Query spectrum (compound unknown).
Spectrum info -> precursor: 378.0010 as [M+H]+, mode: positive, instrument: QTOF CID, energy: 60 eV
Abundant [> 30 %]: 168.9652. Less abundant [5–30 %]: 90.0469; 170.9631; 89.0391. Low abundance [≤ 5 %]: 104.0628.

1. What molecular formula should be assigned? C13H16BrNO5S
2. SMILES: COC(=O)CCNC(=O)CS(=O)(=O)Cc1cccc(Br)c1
